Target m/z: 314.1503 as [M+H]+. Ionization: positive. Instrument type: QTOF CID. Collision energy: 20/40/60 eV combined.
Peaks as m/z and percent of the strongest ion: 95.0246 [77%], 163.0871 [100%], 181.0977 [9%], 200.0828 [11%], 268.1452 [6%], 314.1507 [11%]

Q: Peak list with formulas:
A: 268.1452 C16H18N3O+, 200.0828 C11H10N3O+, 163.0871 C9H11N2O+, 95.0246 C4H3N2O+
Q: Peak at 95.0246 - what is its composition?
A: C4H3N2O+
Q: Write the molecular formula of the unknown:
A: C17H19N3O3
Q: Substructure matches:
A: carboxylic acid; amide; benzene ring; pyrazole
Q: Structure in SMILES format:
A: O=C(O)Cc1cccc(NC(=O)c2ccn(C3CCCC3)n2)c1
Q: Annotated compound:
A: 2-[3-(1-cyclopentyl-1H-pyrazole-3-amido)phenyl]acetic acid
